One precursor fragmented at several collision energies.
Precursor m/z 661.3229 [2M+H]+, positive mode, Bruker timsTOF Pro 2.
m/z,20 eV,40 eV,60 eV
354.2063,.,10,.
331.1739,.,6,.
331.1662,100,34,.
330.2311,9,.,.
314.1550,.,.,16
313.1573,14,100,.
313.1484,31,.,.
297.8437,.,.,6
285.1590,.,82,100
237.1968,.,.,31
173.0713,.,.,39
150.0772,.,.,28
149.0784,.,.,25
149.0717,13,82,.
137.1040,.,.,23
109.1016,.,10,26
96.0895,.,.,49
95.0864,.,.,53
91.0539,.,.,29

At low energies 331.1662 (C18H23N2O4+) dominates the spectrum; 285.1590 (C17H21N2O2+) does so at high energies.
Formula: C18H22N2O4. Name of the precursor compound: 1-{[(5-cyano-2-methoxyphenyl)carbamoyl]methyl}cycloheptane-1-carboxylic acid. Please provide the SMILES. c1(NC(=O)CC2(C(=O)O)CCCCCC2)cc(C#N)ccc1OC.
